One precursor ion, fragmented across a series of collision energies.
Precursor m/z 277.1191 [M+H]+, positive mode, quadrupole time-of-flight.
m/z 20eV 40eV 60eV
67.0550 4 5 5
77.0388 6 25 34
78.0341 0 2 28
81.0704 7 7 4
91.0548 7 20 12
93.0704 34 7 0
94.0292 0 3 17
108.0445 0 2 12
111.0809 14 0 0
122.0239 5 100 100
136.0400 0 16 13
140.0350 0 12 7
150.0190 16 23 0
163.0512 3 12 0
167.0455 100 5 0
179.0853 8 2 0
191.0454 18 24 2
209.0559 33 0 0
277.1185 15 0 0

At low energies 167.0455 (C7H7N2O3+) dominates the spectrum; 122.0239 (C6H4NO2+) does so at high energies.
Peak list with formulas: 209.0559 C9H9N2O4+; 191.0454 C9H7N2O3+; 167.0455 C7H7N2O3+; 163.0512 C8H7N2O2+; 150.0190 C7H4NO3+; 136.0400 C7H6NO2+; 122.0239 C6H4NO2+; 111.0809 C7H11O+. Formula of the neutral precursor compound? C14H16N2O4. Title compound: 6-({5-oxaspiro[3.4]octan-7-yl}carbamoyl)pyridine-3-carboxylic acid. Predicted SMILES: O=C(O)c1ccc(C(=O)NC2COC3(CCC3)C2)nc1.
